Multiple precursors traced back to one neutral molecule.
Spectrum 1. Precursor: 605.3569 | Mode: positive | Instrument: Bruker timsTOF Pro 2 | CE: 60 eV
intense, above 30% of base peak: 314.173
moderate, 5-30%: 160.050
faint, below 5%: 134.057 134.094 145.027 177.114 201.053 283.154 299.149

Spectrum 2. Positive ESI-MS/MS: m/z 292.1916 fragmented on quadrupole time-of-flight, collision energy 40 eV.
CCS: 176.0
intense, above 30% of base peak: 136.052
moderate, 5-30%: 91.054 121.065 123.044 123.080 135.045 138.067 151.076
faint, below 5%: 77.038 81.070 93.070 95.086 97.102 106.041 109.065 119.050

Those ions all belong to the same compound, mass 291.1838 from 605.3569 as [2M+Na]+; 291.1843 from 292.1916 as [M+H]+.
1. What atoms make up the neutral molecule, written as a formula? C17H25NO3
2. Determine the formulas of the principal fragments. from the [M+H]+ precursor, 151.076 C9H11O2+, 138.067 C8H10O2+, 136.052 C8H8O2+, 123.080 C8H11O+, 123.044 C7H7O2+
3. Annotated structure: COc1cc(C)ccc1OCC(=O)NC1CCCCCC1
